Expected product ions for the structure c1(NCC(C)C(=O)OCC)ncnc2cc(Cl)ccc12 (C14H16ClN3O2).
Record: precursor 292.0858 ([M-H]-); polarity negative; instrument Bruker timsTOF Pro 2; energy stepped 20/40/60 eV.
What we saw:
```
142.041(24)
151.007(99)
178.018(999)
246.043(123)
```
